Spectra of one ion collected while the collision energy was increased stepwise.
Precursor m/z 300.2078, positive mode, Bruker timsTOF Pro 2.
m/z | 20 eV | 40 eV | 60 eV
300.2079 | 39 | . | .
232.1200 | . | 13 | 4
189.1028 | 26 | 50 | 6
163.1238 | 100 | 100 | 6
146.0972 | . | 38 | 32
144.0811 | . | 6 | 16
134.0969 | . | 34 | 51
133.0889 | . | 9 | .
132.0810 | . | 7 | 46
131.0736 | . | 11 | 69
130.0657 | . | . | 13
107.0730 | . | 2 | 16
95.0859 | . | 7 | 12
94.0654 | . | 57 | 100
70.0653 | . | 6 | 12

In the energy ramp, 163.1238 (C10H15N2+) starts as the base peak and 94.0654 (C6H8N+) ends as it.
Question: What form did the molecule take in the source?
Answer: [M+H]+
Question: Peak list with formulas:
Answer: 189.1028 C11H13N2O+; 163.1238 C10H15N2+; 146.0972 C10H12N+; 144.0811 C10H10N+; 134.0969 C9H12N+; 132.0810 C9H10N+; 131.0736 C9H9N+; 130.0657 C9H8N+
Question: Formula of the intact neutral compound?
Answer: C18H25N3O
Question: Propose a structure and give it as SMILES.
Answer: Cc1cccc(C2CCCN2C(=O)NC2CC3CCC2C3)n1
